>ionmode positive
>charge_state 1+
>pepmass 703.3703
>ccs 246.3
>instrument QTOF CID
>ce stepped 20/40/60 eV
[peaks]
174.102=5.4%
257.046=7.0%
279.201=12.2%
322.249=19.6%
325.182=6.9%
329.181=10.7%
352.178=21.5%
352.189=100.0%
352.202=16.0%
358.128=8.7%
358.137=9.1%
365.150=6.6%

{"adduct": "[2M+H]+", "formula": "C18H21N7O", "fragments": "352.189 C18H22N7O+, 174.102 C10H12N3+", "name": "3,7-dimethyl-N-(1-methyl-3-phenyl-1H-pyrazol-4-yl)-5H,6H,7H,8H-[1,2,4]triazolo[4,3-a]pyrazine-6-carboxamide", "smiles": "Cc1nnc2n1CC(C(=O)Nc1cn(C)nc1-c1ccccc1)N(C)C2"}
